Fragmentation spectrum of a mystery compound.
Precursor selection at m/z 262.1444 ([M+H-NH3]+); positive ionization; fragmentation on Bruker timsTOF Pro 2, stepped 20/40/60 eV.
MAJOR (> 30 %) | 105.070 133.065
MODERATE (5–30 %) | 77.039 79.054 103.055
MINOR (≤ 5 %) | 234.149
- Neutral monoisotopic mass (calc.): 278.1630
- Major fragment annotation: 133.065 C9H9O+; 105.070 C8H9+; 103.055 C8H7+; 77.039 C6H5+
- m/z 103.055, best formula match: C8H7+
- Which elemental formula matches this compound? C15H22N2O3
- Functional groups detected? amide, methoxy, benzene ring
- Give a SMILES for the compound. COCCN(C(=O)c1cccc(C)c1C)C(C)C(N)=O
- Name: 2-[1-(2,3-dimethylphenyl)-N-(2-methoxyethyl)formamido]propanamide
